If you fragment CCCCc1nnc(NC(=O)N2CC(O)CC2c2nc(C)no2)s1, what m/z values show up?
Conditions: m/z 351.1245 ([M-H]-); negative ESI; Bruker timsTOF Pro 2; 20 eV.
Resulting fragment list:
# +++ >30%
127.0516 [C5H7N2O2-]	267.0920 [C11H15N4O2S-]	351.1255 [C14H19N6O3S-]
# ++ 5-30%
99.0568 [C4H7N2O-]	109.0412 [C5H5N2O-]	150.0665 [C7H8N3O-]	153.0295	156.0603 [C6H10N3S-]	168.0771 [C7H10N3O2-]
# + <5%
167.0572 [C6H7N4O2-]	251.0895
Collision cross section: 192.2
